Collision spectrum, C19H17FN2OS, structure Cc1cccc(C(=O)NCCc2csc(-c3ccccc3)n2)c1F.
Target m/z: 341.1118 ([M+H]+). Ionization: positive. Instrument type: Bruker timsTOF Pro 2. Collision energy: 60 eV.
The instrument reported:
LARGE [> 30 %] at m/z 109.0452,137.0405.
MEDIUM [5–30 %] at m/z 83.0293,85.0108,104.0499,188.0537.
SMALL [≤ 5 %] at m/z 89.0386.
CCS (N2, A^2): 178.4
